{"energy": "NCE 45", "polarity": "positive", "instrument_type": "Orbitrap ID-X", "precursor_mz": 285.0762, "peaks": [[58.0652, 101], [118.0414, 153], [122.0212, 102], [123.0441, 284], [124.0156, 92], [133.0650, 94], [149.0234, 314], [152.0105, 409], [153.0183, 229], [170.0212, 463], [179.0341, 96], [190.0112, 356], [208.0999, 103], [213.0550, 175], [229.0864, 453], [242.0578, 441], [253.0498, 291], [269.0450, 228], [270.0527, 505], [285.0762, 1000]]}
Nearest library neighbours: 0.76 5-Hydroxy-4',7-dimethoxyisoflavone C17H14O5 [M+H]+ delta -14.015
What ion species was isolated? [M+H]+
Formula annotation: C16H12O5
Top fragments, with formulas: 270.0527 C15H10O5+, 253.0498 C15H9O4+, 242.0578 C14H10O4+, 153.0183 C7H5O4+, 149.0234 C8H5O3+
What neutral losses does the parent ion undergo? CH3 (a methyl radical) to 270.0527, CH4O (methanol) to 253.0498
Which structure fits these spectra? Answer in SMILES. COc1ccc(-c2coc3cc(O)cc(O)c3c2=O)cc1
What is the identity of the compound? biochanin A
Exam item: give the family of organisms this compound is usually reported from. Fabaceae
